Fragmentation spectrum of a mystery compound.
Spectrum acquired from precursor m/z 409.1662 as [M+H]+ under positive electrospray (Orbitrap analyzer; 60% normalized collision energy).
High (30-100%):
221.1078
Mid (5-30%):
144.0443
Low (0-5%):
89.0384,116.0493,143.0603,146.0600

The [M+H]+ assignment implies a neutral mass of 409.1662 - 1.0073 = 408.1589 Da.
My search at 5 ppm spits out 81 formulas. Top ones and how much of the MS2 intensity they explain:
C25H20N4O2 +0.7 ppm, 100%
C12H19F3N10O3 -1.1 ppm, 100%
C15H18F2N10O2 +1.7 ppm, 100%
C22H21FN4O3 -2.1 ppm, 100%
Coverage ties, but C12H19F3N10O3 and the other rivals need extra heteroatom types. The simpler C25H20N4O2 is right (+0.7 ppm; RDBE 18).
Key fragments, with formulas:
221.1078 C15H13N2+, loss of C10H8N2O2
146.0600 C9H8NO+, loss of C16H13N3O
144.0443 C9H6NO+, loss of C16H15N3O
143.0603 C9H7N2+, loss of C16H14N2O2
Candidate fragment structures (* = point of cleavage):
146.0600 *C(=O)c1cc2ccccc2[nH]1
144.0443 *C(=O)c1cc2ccccc2[nH]1
Chemical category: Organic acids and derivatives > Carboxylic acids and derivatives > Amino acids, peptides, and analogues
The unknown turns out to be Devazepide; its formula is C25H20N4O2 and its SMILES is CN1C(=O)C(NC(=O)c2cc3ccccc3[nH]2)N=C(c2ccccc2)c2ccccc21.
